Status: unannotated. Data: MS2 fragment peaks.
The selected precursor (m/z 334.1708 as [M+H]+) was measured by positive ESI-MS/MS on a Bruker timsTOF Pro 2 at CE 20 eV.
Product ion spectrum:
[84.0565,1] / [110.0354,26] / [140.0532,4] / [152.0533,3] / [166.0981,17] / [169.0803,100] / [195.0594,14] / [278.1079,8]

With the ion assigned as [M+H]+, the free molecule has mass 334.1708 - 1.0073 = 333.1635.
Taking C16H23N5OS from the 32 candidates at 10 ppm (+3.6 ppm error, RDBE 8).
Peak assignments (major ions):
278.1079 C12H16N5OS+, loss of butene (C4H8)
195.0594 C9H11N2OS+, loss of C7H13N3
169.0803 C8H13N2S+, loss of C8H11N3O
166.0981 C8H12N3O+, loss of C8H12N2S
140.0532 C7H10NS+, loss of C9H14N4O
110.0354 C4H4N3O+, loss of C12H20N2S
Fragments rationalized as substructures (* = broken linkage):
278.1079 *n1nccc1NC(=O)NCCc1nc2c(s1)CCC2
195.0594 *C(=O)NCCc1nc2c(s1)CCC2
169.0803 *NCCc1nc2c(s1)CCC2
166.0981 *C(=O)Nc1ccnn1C(C)(C)C
Spectrum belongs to 3-(1-tert-butyl-1H-pyrazol-5-yl)-1-(2-{4H,5H,6H-cyclopenta[d][1,3]thiazol-2-yl}ethyl)urea (C16H23N5OS); structure given as c1cc(NC(=O)NCCc2nc3c(s2)CCC3)n(C(C)(C)C)n1.
